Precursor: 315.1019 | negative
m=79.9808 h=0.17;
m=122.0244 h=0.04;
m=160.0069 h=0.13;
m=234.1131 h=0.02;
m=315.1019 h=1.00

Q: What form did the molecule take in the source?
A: [M-H]-
Q: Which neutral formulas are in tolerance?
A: C13H20N2O5S (-0.4 ppm), C8H19Cl2FN8 (-0.6 ppm), C19H18F2S (-1.7 ppm); 28 CHNOPSFCl formulas within 5 ppm
Q: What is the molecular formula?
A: C13H20N2O5S
Q: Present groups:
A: amide; sulfonamide; furan
Q: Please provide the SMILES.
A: CCC1(NC(=O)c2cc(S(N)(=O)=O)c(C)o2)CCOCC1
Q: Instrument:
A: Orbitrap ID-X
Q: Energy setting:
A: NCE 20%
